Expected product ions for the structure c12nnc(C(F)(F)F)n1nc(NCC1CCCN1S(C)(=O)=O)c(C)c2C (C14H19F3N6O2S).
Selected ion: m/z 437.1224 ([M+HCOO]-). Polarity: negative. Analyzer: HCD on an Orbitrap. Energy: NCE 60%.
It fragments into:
188.0434 542
190.0591 61
201.0386 91
214.0465 63
215.0543 999
217.0698 49
230.0652 39
313.1389 577
